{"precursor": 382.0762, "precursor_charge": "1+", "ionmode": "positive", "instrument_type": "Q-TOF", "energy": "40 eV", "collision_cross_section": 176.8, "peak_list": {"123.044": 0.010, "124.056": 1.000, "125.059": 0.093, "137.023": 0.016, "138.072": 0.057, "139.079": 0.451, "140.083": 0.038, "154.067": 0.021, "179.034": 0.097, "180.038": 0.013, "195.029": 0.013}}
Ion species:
[M+H]+
So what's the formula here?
C17H16FNO6S
Molecular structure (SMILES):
O=C(O)c1cc(S(=O)(=O)N(CC)c2cccc(F)c2)cc2c1OCCO2
